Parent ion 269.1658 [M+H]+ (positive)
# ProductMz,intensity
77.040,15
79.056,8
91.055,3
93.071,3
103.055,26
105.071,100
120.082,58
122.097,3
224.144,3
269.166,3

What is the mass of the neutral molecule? 268.1576. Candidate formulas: C15H25O2P (-2.6 ppm), C17H20N2O (+3.6 ppm), C10H17FN8 (+9.3 ppm); 14 CHNOPSFCl formulas within 10 ppm. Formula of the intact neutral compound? C17H20N2O. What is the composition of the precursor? C17H21N2O+. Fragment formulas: 120.082 C8H10N+; 105.071 C8H9+; 103.055 C8H7+. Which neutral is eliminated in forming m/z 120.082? C9H11NO. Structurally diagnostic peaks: 120.082 = phenylalanine immonium; 91.055 = benzyl/tropylium; 77.040 = phenyl. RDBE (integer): 9. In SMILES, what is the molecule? Cc1ccc(CNC(=O)C(N)Cc2ccccc2)cc1. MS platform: Bruker timsTOF Pro 2. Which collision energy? 20/40/60 eV combined. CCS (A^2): 169.6.
